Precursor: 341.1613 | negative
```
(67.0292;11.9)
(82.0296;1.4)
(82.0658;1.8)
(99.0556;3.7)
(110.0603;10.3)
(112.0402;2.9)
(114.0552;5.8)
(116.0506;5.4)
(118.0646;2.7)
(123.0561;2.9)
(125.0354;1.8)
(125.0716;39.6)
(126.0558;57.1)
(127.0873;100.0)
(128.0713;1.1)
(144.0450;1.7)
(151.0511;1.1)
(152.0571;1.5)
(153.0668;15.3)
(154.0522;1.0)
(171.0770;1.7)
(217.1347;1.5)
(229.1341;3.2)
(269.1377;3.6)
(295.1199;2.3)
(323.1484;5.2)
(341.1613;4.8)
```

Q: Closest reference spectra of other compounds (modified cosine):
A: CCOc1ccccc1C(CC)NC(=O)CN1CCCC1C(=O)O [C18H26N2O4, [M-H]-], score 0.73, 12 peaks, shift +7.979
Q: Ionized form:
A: [M-H]-
Q: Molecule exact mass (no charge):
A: 342.1692
Q: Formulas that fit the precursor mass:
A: C18H22N4O3 (-1.8 ppm), C15H31FO3S2 (-3.8 ppm), C13H28FN2O5P (-10.0 ppm); 51 CHNOPSFCl formulas within 10 ppm
Q: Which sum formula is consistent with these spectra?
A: C18H22N4O3
Q: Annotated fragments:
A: 127.0873 C6H11N2O-; 126.0558 C6H8NO2-; 125.0716 C6H9N2O-
Q: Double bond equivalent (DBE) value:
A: 10
Q: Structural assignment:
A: O=C(CN1CCCC1C(=O)O)NCc1ccccc1Cn1cccn1
Q: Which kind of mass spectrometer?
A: Bruker timsTOF Pro 2
Q: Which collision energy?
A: 40 eV
Q: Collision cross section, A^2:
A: 191.2
